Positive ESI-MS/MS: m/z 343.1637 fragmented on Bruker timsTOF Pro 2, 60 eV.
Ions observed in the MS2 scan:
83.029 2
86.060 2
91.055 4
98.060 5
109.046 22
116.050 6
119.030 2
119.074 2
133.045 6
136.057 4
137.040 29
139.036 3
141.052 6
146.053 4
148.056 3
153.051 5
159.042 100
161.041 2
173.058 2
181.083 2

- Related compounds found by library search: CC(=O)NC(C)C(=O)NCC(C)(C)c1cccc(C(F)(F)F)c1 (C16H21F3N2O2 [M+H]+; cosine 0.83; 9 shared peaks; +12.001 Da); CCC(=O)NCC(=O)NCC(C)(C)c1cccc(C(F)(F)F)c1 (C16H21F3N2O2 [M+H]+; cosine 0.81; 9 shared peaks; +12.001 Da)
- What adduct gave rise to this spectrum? [M+H]+
- Possible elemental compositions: C13H31N2O2PS2 (-0.1 ppm), C17H21F3N2O2 (+2.7 ppm), C19H28ClFS (-5.9 ppm), C22H21F3 (-9.1 ppm); 57 CHNOPSFCl formulas within 10 ppm
- Top-ranked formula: C17H21F3N2O2
- Best-matching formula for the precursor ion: C17H22F3N2O2+
- What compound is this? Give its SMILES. CC(C)(CNC(=O)C1CCC(=O)NC1)c1cccc(C(F)(F)F)c1
